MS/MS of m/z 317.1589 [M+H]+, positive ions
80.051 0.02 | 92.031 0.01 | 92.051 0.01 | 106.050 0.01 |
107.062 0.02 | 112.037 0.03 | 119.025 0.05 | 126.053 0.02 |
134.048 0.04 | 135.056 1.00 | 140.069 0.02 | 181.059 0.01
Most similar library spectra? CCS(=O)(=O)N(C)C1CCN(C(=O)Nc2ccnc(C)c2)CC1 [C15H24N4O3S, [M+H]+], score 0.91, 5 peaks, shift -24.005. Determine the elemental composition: C14H19F3N4O. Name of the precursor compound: N-(2-methylpyridin-4-yl)-4-(2,2,2-trifluoroethyl)-1,4-diazepane-1-carboxamide. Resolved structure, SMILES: Cc1cc(NC(=O)N2CCCN(CC(F)(F)F)CC2)ccn1. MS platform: Bruker timsTOF Pro 2. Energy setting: 60 eV. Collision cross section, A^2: 169.2.
